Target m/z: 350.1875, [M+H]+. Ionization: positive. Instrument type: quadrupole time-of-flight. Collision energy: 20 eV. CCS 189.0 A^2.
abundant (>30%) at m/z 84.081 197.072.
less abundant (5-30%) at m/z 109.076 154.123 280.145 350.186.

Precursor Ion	C21H24N3O2+
Fragments	197.072 C12H9N2O+, 154.123 C9H16NO+, 84.081 C5H10N+
Formula	C21H23N3O2
Rdbe	12
Smiles	CC(C)C(=O)N1CCCCC1c1nnc(-c2ccc3ccccc3c2)o1
